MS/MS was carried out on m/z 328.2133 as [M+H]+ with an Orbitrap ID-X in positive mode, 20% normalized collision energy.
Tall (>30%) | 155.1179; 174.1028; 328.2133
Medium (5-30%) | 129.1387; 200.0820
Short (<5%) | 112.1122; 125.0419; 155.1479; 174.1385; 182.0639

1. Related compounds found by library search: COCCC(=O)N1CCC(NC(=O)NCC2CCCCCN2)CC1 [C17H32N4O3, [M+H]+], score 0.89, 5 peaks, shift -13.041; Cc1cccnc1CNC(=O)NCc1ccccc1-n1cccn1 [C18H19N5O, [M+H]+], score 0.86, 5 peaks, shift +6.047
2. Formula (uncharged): C18H25N5O
3. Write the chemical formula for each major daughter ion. 200.0820 C11H10N3O+, 174.1028 C10H12N3+, 155.1179 C8H15N2O+, 129.1387 C7H17N2+, 112.1122 C7H14N+
4. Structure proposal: CCN1CCC(NC(=O)Nc2ccnn2-c2ccccc2C)CC1
